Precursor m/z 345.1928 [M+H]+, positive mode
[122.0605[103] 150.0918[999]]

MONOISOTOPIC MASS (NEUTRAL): 344.1848. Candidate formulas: C10H26ClFN8O2 (+1.1 ppm), C18H24N4O3 (+2.0 ppm), C11H29N4O6P (+8.9 ppm); 43 CHNOPSFCl formulas within 10 ppm. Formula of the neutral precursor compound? C18H24N4O3. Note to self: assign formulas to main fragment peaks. 150.0918 C9H12NO+; 122.0605 C7H8NO+. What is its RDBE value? 9. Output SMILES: CCn1c(C)cc(C(=O)N2CC3COCC3(c3nnc(C)o3)C2)c1C. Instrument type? Bruker timsTOF Pro 2. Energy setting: stepped 20/40/60 eV. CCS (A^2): 181.4.
